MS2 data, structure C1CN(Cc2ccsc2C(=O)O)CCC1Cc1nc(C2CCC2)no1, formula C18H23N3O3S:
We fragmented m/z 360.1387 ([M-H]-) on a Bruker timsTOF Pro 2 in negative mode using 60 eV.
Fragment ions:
LARGE [30-100%]: [82.996 [C4H3S-] / 108.033 [C5H4N2O-] / 124.022 [C6H6NS-]]
MEDIUM [5-30%]: [97.012 [C5H5S-] / 109.041 [C5H5N2O-] / 123.014 / 138.036 / 164.084 [C8H10N3O-]]
SMALL [0-5%]: [79.017 / 121.041 [C6H5N2O-] / 123.028 [C7H7S-] / 130.068 / 134.046 / 136.022 [C7H6NS-] / 136.037 [C8H8S-] / 138.041 / 147.057 [C8H7N2O-] / 149.070 / 163.034 / 207.096]
